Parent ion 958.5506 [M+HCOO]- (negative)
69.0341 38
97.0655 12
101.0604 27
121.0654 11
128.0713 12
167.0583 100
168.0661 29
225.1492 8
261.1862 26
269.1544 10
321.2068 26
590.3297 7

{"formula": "C51H79NO13", "precursor_ion": "C52H80NO15-", "fragments": "101.0604 C5H9O2-, 97.0655 C6H9O-, 69.0341 C4H5O-", "class": "Macrolide lactams", "np_class": "Polyketides > Macrolides > Ascomycins and Rapamycins", "smiles": "COC1CC2CCC(C)C(O)(O2)C(=O)C(=O)N2CCCCC2C(=O)OC(C(C)CC2CCC(O)C(OC)C2)CC(=O)C(C)C=C(C)C(O)C(OC)C(=O)C(C)CC(C)C=CC=CC=C1C", "name": "Rapamycin", "main_family": "Streptomycetaceae", "instrument": "Orbitrap ID-X, MSn scans merged into one pseudo-MS2", "collision_energy": "merged NCE 15/20/40/60"}
